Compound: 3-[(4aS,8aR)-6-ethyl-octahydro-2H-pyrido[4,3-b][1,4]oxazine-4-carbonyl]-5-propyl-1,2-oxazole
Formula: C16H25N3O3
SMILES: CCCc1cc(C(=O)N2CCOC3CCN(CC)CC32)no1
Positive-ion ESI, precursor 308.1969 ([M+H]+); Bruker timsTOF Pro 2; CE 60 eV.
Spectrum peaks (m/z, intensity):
#m/z,Abund
67.0414,7
70.0287,5
71.0489,7
80.0496,24
82.0652,42
84.0811,18
94.0653,9
95.0732,6
96.0804,11
98.0604,8
98.0966,11
108.0811,16
110.0966,41
112.0753,9
137.0714,71
138.0554,100
